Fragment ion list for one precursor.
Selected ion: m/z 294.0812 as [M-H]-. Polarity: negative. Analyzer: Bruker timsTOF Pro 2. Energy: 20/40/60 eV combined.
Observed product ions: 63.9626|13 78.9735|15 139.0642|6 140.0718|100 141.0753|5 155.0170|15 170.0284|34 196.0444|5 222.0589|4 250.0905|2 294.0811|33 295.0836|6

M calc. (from [M-H]-): 294.0812 + 1.0073 = 295.0885 Da
36 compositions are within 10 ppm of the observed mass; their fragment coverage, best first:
C14H17NO4S +2.2 ppm, 97%
C9H18ClN5O2S +5.1 ppm, 97%
C8H18N5O3PS +5.7 ppm, 97%
C11H18FNO5S -1.7 ppm, 94%
C11H21NO4S2 -9.2 ppm, 91%
Fragment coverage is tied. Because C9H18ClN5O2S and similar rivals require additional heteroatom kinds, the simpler C14H17NO4S is chosen (+2.2 ppm; RDBE 7).
Breaking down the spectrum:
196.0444 C9H10NO2S-, loss of C5H6O2
170.0284 C7H8NO2S-, loss of C7H8O2
155.0170 C7H7O2S-, loss of C7H9NO2
140.0718 C7H10NO2-, loss of C7H6O2S
139.0642 C7H9NO2-, loss of C7H7O2S
78.9735 HNO2S-, loss of C14H15O2
63.9626 O2S-, loss of C14H16NO2
Each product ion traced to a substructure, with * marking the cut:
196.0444 *CC(*)NS(=O)(=O)Cc1ccccc1
170.0284 *NS(=O)(=O)Cc1ccccc1
155.0170 *S(=O)(=O)Cc1ccccc1
140.0718 *NC1CC1C1CC1C(=O)O
Match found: C14H17NO4S / O=C(O)C1CC1C1CC1NS(=O)(=O)Cc1ccccc1
